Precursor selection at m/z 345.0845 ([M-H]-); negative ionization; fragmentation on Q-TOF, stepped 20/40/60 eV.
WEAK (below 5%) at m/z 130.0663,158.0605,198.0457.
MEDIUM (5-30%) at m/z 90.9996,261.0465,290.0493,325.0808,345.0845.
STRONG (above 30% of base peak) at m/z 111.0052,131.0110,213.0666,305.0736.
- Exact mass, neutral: 346.0929
- Ion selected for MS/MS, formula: C18H12F3N2O2-
- Fragmentation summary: 305.0736 C18H10FN2O2-, 131.0110 C6H2F3-, 111.0052 C6HF2-
- What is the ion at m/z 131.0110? C6H2F3-
- m/z 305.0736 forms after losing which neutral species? F2H2
- Identify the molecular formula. C18H13F3N2O2
- Sum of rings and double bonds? 12
- Please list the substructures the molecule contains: amide; benzene ring; pyridine; aryl fluoride
- SMILES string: Cn1c(=O)c(CNC(=O)c2ccc(F)c(F)c2F)cc2ccccc21
